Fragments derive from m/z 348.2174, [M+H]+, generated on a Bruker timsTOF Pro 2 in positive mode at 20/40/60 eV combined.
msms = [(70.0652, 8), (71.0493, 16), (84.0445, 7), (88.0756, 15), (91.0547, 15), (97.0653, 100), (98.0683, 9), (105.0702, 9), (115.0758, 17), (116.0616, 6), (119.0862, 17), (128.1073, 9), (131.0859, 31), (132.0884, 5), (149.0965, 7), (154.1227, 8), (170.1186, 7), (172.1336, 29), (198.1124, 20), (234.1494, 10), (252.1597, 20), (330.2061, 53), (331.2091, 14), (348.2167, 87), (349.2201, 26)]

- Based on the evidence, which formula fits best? C20H29NO4
- Precursor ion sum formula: C20H30NO4+
- Annotate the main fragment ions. 330.2061 C20H28NO3+, 252.1597 C14H22NO3+, 172.1336 C9H18NO2+, 131.0859 C10H11+, 97.0653 C6H9O+
- 2D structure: Cc1ccc(C(C)C(O)C(=O)N2CC(C)OC3(CCOC3C)C2)cc1
- Exam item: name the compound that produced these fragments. 1-{1,7-dimethyl-2,6-dioxa-9-azaspiro[4.5]decan-9-yl}-2-hydroxy-3-(4-methylphenyl)butan-1-one
